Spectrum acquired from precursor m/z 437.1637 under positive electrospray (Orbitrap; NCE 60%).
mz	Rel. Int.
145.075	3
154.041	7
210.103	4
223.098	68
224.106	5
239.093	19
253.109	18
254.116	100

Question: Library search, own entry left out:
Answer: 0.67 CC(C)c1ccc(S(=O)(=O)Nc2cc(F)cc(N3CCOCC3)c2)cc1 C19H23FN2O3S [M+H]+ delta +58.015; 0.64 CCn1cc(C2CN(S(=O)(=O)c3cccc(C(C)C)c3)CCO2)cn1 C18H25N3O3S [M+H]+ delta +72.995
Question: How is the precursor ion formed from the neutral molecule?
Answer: [M+H]+
Question: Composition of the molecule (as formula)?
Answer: C23H24N4O3S
Question: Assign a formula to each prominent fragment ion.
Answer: 253.109 C14H13N4O+, 239.093 C13H11N4O+, 223.098 C13H11N4+, 210.103 C13H12N3+
Question: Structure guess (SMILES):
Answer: COc1ccc2nc(-c3ccc(C)c(NS(=O)(=O)c4cc(C)c(C)cc4C)c3)cn2n1
